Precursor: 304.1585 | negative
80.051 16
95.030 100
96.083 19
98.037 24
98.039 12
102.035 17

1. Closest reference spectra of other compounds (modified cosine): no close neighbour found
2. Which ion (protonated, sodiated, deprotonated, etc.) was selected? [M-H]-
3. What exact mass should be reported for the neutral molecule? 305.1652
4. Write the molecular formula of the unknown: C15H20FN5O
5. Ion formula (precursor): C15H19FN5O-
6. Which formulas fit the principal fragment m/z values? 102.035 C7H4N-; 96.083 C6H10N-; 95.030 C6H4F-
7. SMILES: CC(C)(C)CC(NC(=O)Cn1cnnn1)c1ccc(F)cc1
8. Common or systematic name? N-[1-(4-fluorophenyl)-3,3-dimethylbutyl]-2-(1H-1,2,3,4-tetrazol-1-yl)acetamide
9. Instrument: Bruker timsTOF Pro 2
10. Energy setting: 60 eV
11. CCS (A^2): 174.0
